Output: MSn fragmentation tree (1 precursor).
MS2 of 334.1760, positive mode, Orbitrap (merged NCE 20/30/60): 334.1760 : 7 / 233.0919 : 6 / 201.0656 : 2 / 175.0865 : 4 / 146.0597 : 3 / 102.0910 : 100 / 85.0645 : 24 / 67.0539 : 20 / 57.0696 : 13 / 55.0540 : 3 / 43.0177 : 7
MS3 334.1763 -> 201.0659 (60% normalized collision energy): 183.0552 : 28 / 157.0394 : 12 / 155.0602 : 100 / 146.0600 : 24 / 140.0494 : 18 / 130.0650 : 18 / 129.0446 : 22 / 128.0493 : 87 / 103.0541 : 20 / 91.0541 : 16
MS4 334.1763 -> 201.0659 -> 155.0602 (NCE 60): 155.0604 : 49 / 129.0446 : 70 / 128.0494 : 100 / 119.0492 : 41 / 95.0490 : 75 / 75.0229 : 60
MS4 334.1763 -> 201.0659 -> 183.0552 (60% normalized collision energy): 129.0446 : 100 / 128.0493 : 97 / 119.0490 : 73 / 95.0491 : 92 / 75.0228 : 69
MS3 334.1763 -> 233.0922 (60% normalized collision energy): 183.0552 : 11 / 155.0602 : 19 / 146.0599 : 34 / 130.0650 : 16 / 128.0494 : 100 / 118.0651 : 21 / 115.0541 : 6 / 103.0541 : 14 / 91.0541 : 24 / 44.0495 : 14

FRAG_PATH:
C17H24N3O4+ -(C6H15NO2)-> C11H9N2O2+ -(CH2O2)-> C10H7N2+
C17H24N3O4+ -(C6H15NO2)-> C11H9N2O2+ -(H2O)-> C11H7N2O+
C17H24N3O4+ -(C5H11NO)-> C12H13N2O3+
adduct	[M+H]+
formula	C17H23N3O4
smiles	COC(=O)N1CCc2ccc(NC(=O)NC3CCOCC3)cc2C1
